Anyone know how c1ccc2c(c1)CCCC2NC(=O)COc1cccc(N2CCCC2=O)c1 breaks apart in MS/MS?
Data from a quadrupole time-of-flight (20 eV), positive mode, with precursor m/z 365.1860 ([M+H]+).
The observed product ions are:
131.0853 427 C10H11+
148.0771 37 C9H10NO+
178.0866 194 C10H12NO2+
179.0961 38 C10H13NO2+
190.0864 37 C11H12NO2+
218.0829 128 C12H12NO3+
235.1083 999 C12H15N2O3+
